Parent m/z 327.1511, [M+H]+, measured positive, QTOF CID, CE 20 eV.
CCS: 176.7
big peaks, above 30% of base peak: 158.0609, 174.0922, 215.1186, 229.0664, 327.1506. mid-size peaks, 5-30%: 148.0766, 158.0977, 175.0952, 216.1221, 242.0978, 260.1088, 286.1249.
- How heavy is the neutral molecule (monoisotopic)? 326.1431
- Neutral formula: C19H19FN2O2
- Major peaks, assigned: 260.1088 C15H15FNO2+, 242.0978 C15H13FNO+, 229.0664 C14H10FO2+
- Annotation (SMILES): CC(CC#N)N(C)C(=O)c1cccc(COc2cccc(F)c2)c1
